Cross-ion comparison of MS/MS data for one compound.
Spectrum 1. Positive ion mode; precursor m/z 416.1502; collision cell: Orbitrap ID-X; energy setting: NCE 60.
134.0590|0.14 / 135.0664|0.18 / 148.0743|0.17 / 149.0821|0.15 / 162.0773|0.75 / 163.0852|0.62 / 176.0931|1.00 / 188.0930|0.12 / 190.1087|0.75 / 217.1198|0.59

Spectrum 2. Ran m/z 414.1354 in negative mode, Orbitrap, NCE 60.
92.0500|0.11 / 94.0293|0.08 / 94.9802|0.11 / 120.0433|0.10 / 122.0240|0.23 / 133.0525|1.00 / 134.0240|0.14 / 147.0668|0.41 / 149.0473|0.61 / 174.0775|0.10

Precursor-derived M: 415.1429 from 416.1502 as [M+H]+, 415.1427 from 414.1354 as [M-H]-.
1. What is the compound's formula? C18H21N7O3S
2. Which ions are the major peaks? from the [M+H]+ precursor, 217.1198 C10H13N6+, 190.1087 C9H12N5+, 176.0931 C8H10N5+, 163.0852 C7H9N5+, 162.0773 C7H8N5+
3. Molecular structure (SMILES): CC(=O)Nc1ccc(S(=O)(=O)N2CCN(c3cnn4c(C)nnc4c3)CC2)cc1
4. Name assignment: N-{4-[(4-{3-METHYL-[1,2,4]TRIAZOLO[4,3-B]PYRIDAZIN-7-YL}PIPERAZIN-1-YL)SULFONYL]PHENYL}ACETAMIDE
